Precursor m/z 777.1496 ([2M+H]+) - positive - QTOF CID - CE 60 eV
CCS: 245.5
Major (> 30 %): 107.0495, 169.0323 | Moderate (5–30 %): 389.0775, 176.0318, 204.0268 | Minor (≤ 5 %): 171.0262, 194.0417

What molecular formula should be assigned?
C16H15F3N2O4S
Fragment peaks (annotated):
204.0268 C8H5F3NO2+; 176.0318 C7H5F3NO+
Which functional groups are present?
amide; sulfone; benzene ring; pyridine; trifluoromethyl
Annotated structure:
CS(=O)(=O)c1ccc(CNC(=O)c2cccc(OCC(F)(F)F)n2)cc1
